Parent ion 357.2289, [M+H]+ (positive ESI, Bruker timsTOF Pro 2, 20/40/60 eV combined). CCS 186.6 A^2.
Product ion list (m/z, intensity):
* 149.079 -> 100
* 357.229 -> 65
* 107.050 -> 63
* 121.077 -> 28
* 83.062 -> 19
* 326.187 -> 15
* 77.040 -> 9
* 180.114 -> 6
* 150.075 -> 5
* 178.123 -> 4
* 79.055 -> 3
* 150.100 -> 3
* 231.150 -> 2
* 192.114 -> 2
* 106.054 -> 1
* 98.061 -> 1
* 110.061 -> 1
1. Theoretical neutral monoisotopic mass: 356.2212
2. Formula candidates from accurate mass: C13H28N10S (-0.8 ppm), C20H28N4O2 (+1.1 ppm), C14H33ClN4O4 (+7.3 ppm), C13H33N4O5P (+7.8 ppm), C20H33FO2S (+8.7 ppm); 34 CHNOPSFCl formulas within 10 ppm
3. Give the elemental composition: C20H28N4O2
4. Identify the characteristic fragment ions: 77.040 = phenyl
5. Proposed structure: CC(C)Oc1cccc(CNCC2CC(=O)N(C)C2c2nccn2C)c1
